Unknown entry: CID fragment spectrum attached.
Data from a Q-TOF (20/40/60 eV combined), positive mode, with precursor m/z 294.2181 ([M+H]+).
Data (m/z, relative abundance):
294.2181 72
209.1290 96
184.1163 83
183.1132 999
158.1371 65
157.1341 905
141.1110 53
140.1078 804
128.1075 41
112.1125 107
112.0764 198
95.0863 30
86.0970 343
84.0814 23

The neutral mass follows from [M+H]+ as 294.2181 - 1.0073 = 293.2108 Da.
8 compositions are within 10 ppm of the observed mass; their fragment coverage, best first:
C16H27N3O2 +1.7 ppm, 95%
C9H24FN9O +7.0 ppm, 95%
C9H27N9S -0.6 ppm, 43%
C11H28ClN7 +4.6 ppm, 42%
C13H28FN3O3 -2.2 ppm, 38%
Coverage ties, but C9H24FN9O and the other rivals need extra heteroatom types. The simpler C16H27N3O2 is right (+1.7 ppm; RDBE 5).
Product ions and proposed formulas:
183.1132 C9H15N2O2+, loss of C7H13N
157.1341 C8H17N2O+, loss of C8H11NO
140.1078 C8H14NO+, loss of C8H14N2O
112.0764 C6H10NO+, loss of C10H18N2O
86.0970 C5H12N+, loss of C11H16N2O2
The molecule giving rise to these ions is O=C(NCCC(=O)N1CCCCC1)NCCC1=CCCC1 (C16H27N3O2).
